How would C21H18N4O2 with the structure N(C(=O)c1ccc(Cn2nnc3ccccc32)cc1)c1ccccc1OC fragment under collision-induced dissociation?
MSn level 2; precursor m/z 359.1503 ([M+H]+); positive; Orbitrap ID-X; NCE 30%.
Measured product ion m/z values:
{"Mz": [240.102,212.107,236.082,118.041,197.096,222.091,105.069,225.078],
 "rel": [100,40,38,21,18,4,2,2],
 "label": ["C15H14NO2+","C14H14NO+","C14H10N3O+","","","C15H12NO+","",""]}
